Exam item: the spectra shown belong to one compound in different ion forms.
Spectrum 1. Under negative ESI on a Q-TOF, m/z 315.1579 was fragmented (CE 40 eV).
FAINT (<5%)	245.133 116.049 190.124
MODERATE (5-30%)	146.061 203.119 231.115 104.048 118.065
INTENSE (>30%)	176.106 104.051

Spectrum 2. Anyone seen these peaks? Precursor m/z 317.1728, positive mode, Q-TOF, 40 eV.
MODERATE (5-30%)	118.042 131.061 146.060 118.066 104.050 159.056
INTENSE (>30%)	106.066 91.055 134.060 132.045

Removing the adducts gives 316.1652 from 315.1579 as [M-H]-, 316.1655 from 317.1728 as [M+H]+.
{"formula": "C15H20N6O2", "fragments": "from the [M-H]- precursor, 231.115 C13H15N2O2-; 203.119 C12H15N2O-; 176.106 C11H14NO-; 146.061 C9H8NO-; 104.051 C7H6N-", "smiles": "C(C(=O)NCc1ccc(C(=O)NC(C)CC)cc1)n1cnnn1"}
